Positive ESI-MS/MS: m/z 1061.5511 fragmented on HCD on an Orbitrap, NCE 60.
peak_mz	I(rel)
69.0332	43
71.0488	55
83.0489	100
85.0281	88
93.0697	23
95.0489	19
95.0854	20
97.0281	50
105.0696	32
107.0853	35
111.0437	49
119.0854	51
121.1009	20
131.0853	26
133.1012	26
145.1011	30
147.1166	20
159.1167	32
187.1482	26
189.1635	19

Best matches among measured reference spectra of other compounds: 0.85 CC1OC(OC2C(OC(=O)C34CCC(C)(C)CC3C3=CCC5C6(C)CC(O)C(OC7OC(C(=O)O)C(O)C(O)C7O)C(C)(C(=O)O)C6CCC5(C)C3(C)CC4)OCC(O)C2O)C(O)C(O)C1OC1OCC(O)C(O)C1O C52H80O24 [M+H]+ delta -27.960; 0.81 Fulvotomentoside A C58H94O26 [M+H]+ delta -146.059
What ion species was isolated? [M+H]+
Mass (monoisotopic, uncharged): 1060.5454
What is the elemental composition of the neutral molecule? C52H84O22
Which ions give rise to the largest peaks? 85.0281 C4H5O2+, 83.0489 C5H7O+, 71.0488 C4H7O+
Identify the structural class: Prenol lipids / Triterpenoids
Present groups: ester, alcohol, glycoside
Any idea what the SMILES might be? CC1OC(OC2C(O)COC(OC3C(C)OC(OC4C(OC(=O)C56CCC(C)(C)CC5C5=CCC7C8(C)CC(O)C(O)C(C)(CO)C8C(O)CC7(C)C5(C)CC6)OCC(O)C4O)C(O)C3O)C2O)C(O)C(O)C1O
